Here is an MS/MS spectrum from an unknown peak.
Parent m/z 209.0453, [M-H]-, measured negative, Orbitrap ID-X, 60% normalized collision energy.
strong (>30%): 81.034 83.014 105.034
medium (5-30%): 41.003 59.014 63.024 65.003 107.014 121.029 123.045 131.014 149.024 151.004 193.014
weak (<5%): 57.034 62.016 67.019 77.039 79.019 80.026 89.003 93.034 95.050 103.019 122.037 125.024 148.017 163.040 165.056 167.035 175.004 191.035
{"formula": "C10H10O5", "smiles": "CC(=O)c1c(O)cc(O)c(C(C)=O)c1O", "name": "2,4-Diacetylphloroglucinol"}
